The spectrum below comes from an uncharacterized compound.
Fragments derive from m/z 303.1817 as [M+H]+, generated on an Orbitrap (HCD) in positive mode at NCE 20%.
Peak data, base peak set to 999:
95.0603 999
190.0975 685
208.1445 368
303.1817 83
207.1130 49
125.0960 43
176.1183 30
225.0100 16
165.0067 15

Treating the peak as [M+H]+ leaves a neutral of 303.1817 - 1.0073 = 302.1744 Da.
11 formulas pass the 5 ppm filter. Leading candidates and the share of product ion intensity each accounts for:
C16H22N4O2 +0.5 ppm, 99%
C9H22N10S -1.8 ppm, 48%
C13H23FN4O3 -3.3 ppm, 64%
C11H23ClN8 +3.3 ppm, 93%
C14H27N2O3P -5.0 ppm, 47%
Looks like C16H22N4O2 is the answer: fragments fit, +0.5 ppm, RDBE 8.
Assign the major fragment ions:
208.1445 C11H18N3O+, loss of C5H5NO
207.1130 C11H15N2O2+, loss of C5H8N2
190.0975 C10H12N3O+, loss of C6H11NO
176.1183 C10H14N3+, loss of C6H9NO2
95.0603 C5H7N2+, loss of C11H16N2O2
Substructures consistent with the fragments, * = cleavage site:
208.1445 *CC1CC(OC)CN1Cc1ccnn1C
207.1130 *N1CC(OC)CC1COc1cccnc1
176.1183 *CC1CC(*)CN1Cc1ccnn1C
95.0603 *Cc1ccnn1C
Note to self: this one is c1cncc(OCC2CC(OC)CN2Cc2ccnn2C)c1, C16H22N4O2.
